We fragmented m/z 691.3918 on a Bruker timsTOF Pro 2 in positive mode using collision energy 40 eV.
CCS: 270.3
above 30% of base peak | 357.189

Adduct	[2M+Na]+
Neutral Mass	334.2005
Formula	C17H26N4O3
Rdbe	7
